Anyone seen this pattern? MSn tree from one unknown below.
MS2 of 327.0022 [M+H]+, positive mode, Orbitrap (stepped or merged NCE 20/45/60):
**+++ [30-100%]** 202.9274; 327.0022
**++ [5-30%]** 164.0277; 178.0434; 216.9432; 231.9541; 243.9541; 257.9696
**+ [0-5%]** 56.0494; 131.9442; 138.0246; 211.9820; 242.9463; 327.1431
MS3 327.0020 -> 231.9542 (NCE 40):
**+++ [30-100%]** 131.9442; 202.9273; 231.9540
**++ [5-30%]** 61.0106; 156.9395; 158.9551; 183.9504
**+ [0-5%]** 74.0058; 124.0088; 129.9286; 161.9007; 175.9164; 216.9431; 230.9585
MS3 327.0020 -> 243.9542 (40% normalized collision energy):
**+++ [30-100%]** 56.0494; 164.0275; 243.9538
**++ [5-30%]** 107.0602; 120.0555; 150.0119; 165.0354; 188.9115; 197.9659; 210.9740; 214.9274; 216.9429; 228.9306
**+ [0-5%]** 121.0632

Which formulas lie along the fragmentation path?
C10H12BrN6S+ -(C4H5N3)-> C6H7BrN3S+
C10H12BrN6S+ -(C3H5N3)-> C7H7BrN3S+
Predicted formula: C10H11BrN6S. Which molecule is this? 5-bromo-2-(methylsulfanyl)-4-[3-(2H-1,2,3-triazol-2-yl)azetidin-1-yl]pyrimidine. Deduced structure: CSc1ncc(Br)c(N2CC(n3nccn3)C2)n1.
